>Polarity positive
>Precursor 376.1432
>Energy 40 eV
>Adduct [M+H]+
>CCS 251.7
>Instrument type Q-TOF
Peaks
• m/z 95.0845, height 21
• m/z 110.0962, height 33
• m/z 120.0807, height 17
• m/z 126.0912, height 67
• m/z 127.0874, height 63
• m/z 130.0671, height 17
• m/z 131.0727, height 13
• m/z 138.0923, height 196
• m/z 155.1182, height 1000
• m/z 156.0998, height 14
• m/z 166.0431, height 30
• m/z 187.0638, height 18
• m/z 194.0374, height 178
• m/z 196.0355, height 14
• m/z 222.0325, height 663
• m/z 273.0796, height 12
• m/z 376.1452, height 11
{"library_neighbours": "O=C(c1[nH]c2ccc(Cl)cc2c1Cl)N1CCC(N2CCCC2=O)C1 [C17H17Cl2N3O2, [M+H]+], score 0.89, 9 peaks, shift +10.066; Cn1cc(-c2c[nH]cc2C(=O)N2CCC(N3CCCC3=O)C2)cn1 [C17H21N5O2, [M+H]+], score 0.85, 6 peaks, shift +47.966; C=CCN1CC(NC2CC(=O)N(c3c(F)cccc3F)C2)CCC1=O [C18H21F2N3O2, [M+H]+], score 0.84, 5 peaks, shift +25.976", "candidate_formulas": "C19H22ClN3O3 (+2.5 ppm), C11H27Cl2N7OS (-4.2 ppm), C13H22F4N3O3P (+6.5 ppm), C11H27FN5O2PS2 (+8.4 ppm); 98 CHNOPSFCl formulas within 10 ppm", "formula": "C19H22ClN3O3", "fragments": "222.0325 C11H9ClNO2+, 155.1182 C8H15N2O+, 138.0923 C8H12NO+", "smiles": "O=C(C1CCN(c2cccc(Cl)c2)C1=O)N1CCC(N2CCCC2=O)C1"}
